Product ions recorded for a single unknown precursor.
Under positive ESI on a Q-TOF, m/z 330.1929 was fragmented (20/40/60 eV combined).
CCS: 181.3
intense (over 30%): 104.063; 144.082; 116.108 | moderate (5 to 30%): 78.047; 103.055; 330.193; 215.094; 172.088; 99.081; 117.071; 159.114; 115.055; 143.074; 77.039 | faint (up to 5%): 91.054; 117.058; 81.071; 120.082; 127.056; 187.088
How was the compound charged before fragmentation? [M+H]+. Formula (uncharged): C17H23N5O2. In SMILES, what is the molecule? CC(NC(=O)NC(C)C1CCOC1)c1ccc(-n2ccnn2)cc1.
